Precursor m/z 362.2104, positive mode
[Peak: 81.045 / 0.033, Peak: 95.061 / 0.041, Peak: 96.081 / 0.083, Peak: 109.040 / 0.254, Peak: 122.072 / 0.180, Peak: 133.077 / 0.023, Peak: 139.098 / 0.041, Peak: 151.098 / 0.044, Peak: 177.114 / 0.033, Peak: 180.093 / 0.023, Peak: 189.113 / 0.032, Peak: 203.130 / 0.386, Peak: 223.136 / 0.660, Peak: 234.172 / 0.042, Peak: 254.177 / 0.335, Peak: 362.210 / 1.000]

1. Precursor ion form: [M+H]+
2. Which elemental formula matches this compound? C17H24FN7O
3. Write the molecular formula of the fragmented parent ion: C17H25FN7O+
4. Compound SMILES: Cc1nc(C(=O)N(C)CC2CC(F)CN2c2ccnc(N(C)C)n2)c[nH]1
5. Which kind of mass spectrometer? Bruker timsTOF Pro 2
6. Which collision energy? 20/40/60 eV combined
7. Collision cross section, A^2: 190.2
